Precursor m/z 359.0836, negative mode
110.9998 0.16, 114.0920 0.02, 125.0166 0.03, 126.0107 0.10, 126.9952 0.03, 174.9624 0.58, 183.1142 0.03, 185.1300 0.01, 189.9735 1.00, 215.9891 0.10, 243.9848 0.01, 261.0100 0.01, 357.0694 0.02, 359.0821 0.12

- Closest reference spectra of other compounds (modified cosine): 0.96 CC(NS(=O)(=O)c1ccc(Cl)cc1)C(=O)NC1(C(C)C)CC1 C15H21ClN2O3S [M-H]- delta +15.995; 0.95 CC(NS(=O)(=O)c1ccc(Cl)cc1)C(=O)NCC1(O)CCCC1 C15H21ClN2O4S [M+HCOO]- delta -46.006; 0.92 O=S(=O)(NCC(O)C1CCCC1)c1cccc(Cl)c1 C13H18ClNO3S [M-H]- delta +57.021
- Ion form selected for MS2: [M-H]-
- Possible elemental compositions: C15H21ClN2O4S (-0.5 ppm), C12H23F2N2O2PS2 (+0.6 ppm), C18H17ClF4O (+1.3 ppm), C14H24ClF2O2PS (+4.9 ppm); 126 CHNOPSFCl formulas within 10 ppm
- From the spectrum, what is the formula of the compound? C15H21ClN2O4S
- Note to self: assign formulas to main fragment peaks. 189.9735 C6H5ClNO2S-, 174.9624 C6H4ClO2S-, 110.9998 C6H4Cl-
- Annotation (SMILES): O=C(NC(C)C1(CO)CC1)C(C)NS(=O)(=O)c1ccc(Cl)cc1
- Instrument: Bruker timsTOF Pro 2
- CE: 40 eV
- Collision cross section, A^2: 181.9
